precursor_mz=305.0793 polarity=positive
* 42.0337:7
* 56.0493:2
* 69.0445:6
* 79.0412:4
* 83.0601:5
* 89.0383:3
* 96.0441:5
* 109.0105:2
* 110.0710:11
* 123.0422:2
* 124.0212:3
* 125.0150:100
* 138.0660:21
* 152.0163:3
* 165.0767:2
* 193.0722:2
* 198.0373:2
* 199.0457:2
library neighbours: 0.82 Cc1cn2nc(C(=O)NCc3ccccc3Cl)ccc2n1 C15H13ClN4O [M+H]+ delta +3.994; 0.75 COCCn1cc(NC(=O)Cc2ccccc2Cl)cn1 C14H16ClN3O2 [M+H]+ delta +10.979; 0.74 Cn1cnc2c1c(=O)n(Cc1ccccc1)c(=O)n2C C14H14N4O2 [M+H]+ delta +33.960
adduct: [M+H]+
candidate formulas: C9H18FO8P (-1.0 ppm), C14H13ClN4O2 (-2.2 ppm), C8H13F4N4O2P (+2.6 ppm); 36 CHNOPSFCl formulas within 5 ppm
formula: C14H13ClN4O2
fragments: 125.0150 C7H6Cl+, 89.0383 C7H5+
rdbe: 10
smiles: Cn1cnc2c1c(=O)n(Cc1ccccc1Cl)c(=O)n2C
instrument: Orbitrap ID-X
collision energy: 60% (normalized)
